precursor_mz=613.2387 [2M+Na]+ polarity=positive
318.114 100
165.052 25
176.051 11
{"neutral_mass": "295.1242", "formula": "C15H21NO3S", "smiles": "CC(C)(CC(=O)O)CC(=O)N1CCCC1c1cccs1", "instrument": "Bruker timsTOF Pro 2", "collision_energy": "40 eV", "ccs": "242.5"}
